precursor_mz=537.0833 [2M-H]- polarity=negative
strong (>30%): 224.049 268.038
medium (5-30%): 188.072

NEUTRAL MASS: 269.0455
FORMULA: C12H12ClNO4
GROUPS: carboxylic acid; amide; benzene ring; aryl chloride
SMILES: O=C(O)c1cc(NC(=O)C2CCOC2)ccc1Cl
NAME: 2-chloro-5-(oxolane-3-amido)benzoic acid
INSTRUMENT: Bruker timsTOF Pro 2
COLLISION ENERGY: 40 eV
CCS: 223.9
